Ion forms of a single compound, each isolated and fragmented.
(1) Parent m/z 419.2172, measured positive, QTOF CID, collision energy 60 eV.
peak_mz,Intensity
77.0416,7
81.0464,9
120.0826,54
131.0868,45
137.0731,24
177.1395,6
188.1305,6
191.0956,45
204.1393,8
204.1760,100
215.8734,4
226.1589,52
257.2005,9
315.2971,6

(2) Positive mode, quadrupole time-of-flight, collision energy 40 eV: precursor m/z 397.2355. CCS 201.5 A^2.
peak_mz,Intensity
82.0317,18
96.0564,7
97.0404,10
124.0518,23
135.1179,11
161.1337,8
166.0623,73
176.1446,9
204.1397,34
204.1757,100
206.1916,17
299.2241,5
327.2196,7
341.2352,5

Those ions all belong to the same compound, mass 396.2280 from 419.2172 as [M+Na]+, 396.2282 from 397.2355 as [M+H]+.
{"formula": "C21H28N6O2", "fragments": "from the [M+H]+ precursor, 206.1916 C14H24N+, 204.1757 C14H22N+, 204.1397 C13H18NO+, 135.1179 C10H15+, 97.0404 C4H5N2O+", "smiles": "Cc1nc(Cn2cc(C(=O)N3CCC4(CC3)C3CC5CC(C3)CC4C5)nn2)no1"}
